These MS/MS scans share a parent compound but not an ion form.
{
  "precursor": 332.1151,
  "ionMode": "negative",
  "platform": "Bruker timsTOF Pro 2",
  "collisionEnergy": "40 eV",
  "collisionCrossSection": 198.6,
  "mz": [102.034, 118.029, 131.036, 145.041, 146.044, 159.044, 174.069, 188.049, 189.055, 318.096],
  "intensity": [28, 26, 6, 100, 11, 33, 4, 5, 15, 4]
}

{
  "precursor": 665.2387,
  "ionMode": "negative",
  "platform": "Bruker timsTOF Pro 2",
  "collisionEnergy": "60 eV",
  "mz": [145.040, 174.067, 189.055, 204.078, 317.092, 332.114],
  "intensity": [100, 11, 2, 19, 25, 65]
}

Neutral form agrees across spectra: 333.1224 from 332.1151 as [M-H]-, 333.1230 from 665.2387 as [2M-H]-.
{"formula": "C18H15N5O2", "fragments": "from the [2M-H]- precursor, 332.114 C18H14N5O2-, 174.067 C9H8N3O-, 145.040 C8H5N2O-", "name": "4-cyano-N-{[5-(4-methoxyphenyl)-1H-1,2,4-triazol-3-yl]methyl}benzamide", "smiles": "COc1ccc(-c2nc(CNC(=O)c3ccc(C#N)cc3)n[nH]2)cc1"}
